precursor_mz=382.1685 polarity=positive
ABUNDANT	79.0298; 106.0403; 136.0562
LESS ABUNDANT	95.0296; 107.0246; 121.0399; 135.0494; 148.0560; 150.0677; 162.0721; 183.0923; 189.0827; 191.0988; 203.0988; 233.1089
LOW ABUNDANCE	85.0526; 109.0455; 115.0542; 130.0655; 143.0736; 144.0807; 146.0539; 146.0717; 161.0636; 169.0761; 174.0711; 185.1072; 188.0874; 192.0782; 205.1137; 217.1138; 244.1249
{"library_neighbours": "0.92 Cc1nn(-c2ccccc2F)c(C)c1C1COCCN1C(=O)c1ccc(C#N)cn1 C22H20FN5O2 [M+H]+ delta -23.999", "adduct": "[M+H]+", "formula": "C20H20FN5O2", "precursor_ion": "C20H21FN5O2+", "fragments": "233.1089 C13H14FN2O+; 203.0988 C12H12FN2+; 191.0988 C11H12FN2+; 189.0827 C11H10FN2+; 121.0399 C6H5N2O+; 107.0246 C5H3N2O+; 106.0403 C5H4N3+; 95.0296 C6H4F+", "smiles": "O=C(c1cnccn1)N1CCOCC1c1c(C)nn(-c2ccccc2F)c1C", "name": "3-[1-(2-fluorophenyl)-3,5-dimethyl-1H-pyrazol-4-yl]-4-(pyrazine-2-carbonyl)morpholine", "instrument": "Bruker timsTOF Pro 2", "collision_energy": "60 eV", "ccs": "189.5"}
